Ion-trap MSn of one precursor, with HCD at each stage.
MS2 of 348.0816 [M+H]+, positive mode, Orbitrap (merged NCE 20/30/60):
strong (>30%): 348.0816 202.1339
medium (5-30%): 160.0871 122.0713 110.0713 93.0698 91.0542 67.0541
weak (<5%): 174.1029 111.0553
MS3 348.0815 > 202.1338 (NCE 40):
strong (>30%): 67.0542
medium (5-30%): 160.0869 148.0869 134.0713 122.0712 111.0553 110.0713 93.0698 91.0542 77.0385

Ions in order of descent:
C15H19BrN5+ -(C3H3BrN2)-> C12H16N3+
Formula: C15H18BrN5
Smiles: Cc1cncc(N2C3CCC2CC(n2cc(Br)cn2)C3)n1
